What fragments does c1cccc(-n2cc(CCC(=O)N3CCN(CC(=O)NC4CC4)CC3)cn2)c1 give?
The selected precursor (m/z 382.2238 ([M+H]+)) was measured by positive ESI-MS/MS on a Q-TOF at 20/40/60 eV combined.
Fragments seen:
70.0654,9% = C4H8N+; 84.0684,4% = C4H8N2+; 99.0920,100% = C5H11N2+; 127.0869,5% = C6H11N2O+; 128.0500,5% = C9H6N+; 130.0654,5%; 157.0767,51% = C10H9N2+; 184.1454,54% = C9H18N3O+
199.0874,4% = C12H11N2O+; 242.1295,3% = C14H16N3O+; 297.1713,28% = C17H21N4O+; 382.2244,85% = C21H28N5O2+
